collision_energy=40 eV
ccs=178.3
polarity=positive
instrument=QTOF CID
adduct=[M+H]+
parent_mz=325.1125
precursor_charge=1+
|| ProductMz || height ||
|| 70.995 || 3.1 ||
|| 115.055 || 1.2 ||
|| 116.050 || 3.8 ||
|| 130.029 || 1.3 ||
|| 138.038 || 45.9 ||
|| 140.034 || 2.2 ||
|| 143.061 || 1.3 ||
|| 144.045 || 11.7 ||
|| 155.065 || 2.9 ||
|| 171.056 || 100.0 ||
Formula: C17H16N4OS
Smiles: C(NC(=O)c1c[nH]nc1-c1ccccc1)c1csc(C2CC2)n1
Name: N-[(2-cyclopropyl-1,3-thiazol-4-yl)methyl]-3-phenyl-1H-pyrazole-4-carboxamide
